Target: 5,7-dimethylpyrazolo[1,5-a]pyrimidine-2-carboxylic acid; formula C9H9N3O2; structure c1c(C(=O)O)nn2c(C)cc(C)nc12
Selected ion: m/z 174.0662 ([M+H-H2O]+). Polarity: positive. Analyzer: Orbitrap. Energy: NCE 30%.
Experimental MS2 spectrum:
data = [(78.0335, 1.00), (105.0443, 0.16), (119.0600, 0.24), (146.0709, 0.31)]
